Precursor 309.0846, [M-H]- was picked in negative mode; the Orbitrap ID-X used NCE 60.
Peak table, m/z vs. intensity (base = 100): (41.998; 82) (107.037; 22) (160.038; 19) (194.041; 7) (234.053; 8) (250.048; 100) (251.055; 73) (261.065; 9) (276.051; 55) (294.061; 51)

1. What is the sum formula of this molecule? C15H13F3N2O2
2. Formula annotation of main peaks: 294.061 C14H9F3N2O2-, 276.051 C14H7F3N2O-, 261.065 C14H8F3N2-, 251.055 C13H8F3NO-, 250.048 C13H7F3NO-, 160.038 C7H5F3N-, 107.037 C6H5NO-, 41.998 CNO-
3. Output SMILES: COc1ccc(Nc2cccc(C(F)(F)F)c2)c(C(N)=O)c1
